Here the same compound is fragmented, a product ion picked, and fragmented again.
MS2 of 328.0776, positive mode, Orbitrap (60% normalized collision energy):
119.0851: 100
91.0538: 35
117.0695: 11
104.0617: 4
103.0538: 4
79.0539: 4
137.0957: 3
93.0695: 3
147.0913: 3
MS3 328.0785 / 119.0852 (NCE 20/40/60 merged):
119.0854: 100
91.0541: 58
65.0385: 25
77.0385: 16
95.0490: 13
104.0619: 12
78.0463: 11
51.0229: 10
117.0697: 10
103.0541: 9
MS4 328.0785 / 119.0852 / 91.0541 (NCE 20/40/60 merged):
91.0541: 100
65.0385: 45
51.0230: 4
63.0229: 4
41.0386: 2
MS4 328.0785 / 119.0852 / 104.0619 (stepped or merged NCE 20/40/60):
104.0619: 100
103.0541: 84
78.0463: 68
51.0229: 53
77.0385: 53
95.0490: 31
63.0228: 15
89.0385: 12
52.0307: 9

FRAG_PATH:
C13H18N3O3S2+, minus C4H7N3O3S2 gives C9H11+, minus C2H4 gives C7H7+
C13H18N3O3S2+, minus C4H7N3O3S2 gives C9H11+, minus CH3 gives C8H8+
In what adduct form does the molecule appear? [M+H]+. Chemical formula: C13H17N3O3S2. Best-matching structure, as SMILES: COCc1nnc(NS(=O)(=O)c2c(C)cc(C)cc2C)s1. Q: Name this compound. N-[5-(methoxymethyl)-1,3,4-thiadiazol-2-yl]-2,4,6-trimethylbenzenesulfonamide.
